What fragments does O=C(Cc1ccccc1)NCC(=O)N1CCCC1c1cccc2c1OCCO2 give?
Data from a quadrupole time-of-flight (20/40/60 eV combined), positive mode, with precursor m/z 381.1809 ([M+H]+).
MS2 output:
>30%: 206.119 [C12H16NO2+],189.092 [C12H13O2+] | 5-30%: 174.069 [C11H10O2+],381.182 [C22H25N2O4+],263.140 [C14H19N2O3+],91.055 [C7H7+],117.071 [C9H9+] | <5%: 149.061 [C9H9O2+]
CCS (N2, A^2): 183.2
